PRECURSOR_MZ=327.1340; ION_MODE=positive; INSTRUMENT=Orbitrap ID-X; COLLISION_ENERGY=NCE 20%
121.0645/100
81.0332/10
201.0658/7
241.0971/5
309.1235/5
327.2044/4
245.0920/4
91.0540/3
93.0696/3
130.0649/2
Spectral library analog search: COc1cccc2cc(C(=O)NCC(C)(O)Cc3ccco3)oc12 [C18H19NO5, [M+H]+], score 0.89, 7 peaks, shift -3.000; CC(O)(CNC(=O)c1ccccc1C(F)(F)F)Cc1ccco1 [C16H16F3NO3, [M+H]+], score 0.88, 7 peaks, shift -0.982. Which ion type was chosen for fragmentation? [M+H]+. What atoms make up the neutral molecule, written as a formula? C18H18N2O4.
